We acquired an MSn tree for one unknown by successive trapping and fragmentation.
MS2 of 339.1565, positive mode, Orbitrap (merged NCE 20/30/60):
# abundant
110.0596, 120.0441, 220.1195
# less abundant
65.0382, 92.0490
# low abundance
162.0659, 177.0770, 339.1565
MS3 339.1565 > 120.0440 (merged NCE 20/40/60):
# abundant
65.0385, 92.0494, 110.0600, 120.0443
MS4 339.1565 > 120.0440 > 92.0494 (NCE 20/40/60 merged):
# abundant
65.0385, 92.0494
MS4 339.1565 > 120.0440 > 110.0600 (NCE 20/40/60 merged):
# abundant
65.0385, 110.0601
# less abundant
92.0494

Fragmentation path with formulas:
C17H19N6O2+ -(C10H13N5O)-> C7H6NO+ -(CO)-> C6H6N+
adduct	[M+H]+
formula	C17H18N6O2
smiles	n1cnc(N2CCN(C(=O)Cc3ccccn3)CC2)c2c(C)noc12
